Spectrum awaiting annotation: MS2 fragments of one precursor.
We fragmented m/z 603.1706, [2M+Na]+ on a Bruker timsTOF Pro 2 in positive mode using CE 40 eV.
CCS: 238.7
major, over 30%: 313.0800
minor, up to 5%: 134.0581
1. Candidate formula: C14H14N2O5
2. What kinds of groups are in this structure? carboxylic acid, amide, piperidine, furan
3. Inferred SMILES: O=C(O)C1CCCN(C(=O)c2cc(-c3ccco3)on2)C1
